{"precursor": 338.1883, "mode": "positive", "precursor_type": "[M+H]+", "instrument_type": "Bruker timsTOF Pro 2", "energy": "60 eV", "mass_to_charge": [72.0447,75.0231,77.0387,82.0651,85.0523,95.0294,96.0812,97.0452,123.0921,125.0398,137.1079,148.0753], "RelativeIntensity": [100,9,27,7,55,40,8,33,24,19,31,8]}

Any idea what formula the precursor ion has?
C17H25FN3O3+
Assign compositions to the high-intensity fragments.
137.1079 C8H13N2+; 97.0452 C6H6F+; 95.0294 C6H4F+; 85.0523 C4H7NO+; 72.0447 C3H6NO+
Determine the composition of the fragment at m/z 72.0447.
C3H6NO+
Determine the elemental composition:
C17H24FN3O3
Report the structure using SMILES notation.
c1ccc(F)c(OCC(=O)N2CCN(C(=O)N(C)C)CC2(C)C)c1
Structure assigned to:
4-[2-(2-fluorophenoxy)acetyl]-N,N,3,3-tetramethylpiperazine-1-carboxamide
